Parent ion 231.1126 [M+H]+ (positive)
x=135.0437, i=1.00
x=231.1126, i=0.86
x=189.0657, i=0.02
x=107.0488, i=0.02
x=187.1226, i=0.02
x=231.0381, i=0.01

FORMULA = C13H14N2O2
SMILES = Cc1cc(C)n(Cc2ccc(C(=O)O)cc2)n1
INSTRUMENT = Orbitrap ID-X
COLLISION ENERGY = NCE 20
